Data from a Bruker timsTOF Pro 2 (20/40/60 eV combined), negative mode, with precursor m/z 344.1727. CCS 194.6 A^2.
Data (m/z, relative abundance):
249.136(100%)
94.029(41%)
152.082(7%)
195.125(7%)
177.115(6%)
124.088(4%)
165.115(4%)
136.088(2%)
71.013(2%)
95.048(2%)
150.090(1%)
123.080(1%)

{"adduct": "[M-H]-", "formula": "C17H23N5O3", "name": "1-{3-oxo-3-[2-(3-propyl-1H-1,2,4-triazol-5-yl)morpholin-4-yl]propyl}-1,2-dihydropyridin-2-one", "smiles": "CCCc1n[nH]c(C2CN(C(=O)CCn3ccccc3=O)CCO2)n1"}
